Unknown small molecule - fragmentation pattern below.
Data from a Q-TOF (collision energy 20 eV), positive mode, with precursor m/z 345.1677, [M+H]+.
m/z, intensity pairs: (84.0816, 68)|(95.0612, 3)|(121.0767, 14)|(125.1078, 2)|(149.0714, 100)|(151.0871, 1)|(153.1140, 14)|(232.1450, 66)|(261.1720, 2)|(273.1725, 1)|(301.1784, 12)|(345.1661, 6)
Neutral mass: 344.1597
Formula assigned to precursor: C16H21N6O3+
Assign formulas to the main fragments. 232.1450 C13H18N3O+; 153.1140 C7H13N4+; 149.0714 C8H9N2O+; 121.0767 C7H9N2+; 84.0816 C5H10N+
Looking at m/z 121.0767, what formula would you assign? C7H9N2+
The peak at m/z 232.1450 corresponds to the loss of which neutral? C3H3N3O2
Identify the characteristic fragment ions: 84.0816 = tetrahydropyridinium (piperidine type)
Predicted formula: C16H20N6O3
What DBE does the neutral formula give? 10
Which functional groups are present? carboxylic acid, amide, piperidine, pyrazole
Structure, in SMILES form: Cn1cc(C2CC2C(=O)N2CCCC(n3cc(C(=O)O)nn3)C2)cn1
Exam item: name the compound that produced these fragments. 1-{1-[2-(1-methyl-1H-pyrazol-4-yl)cyclopropanecarbonyl]piperidin-3-yl}-1H-1,2,3-triazole-4-carboxylic acid
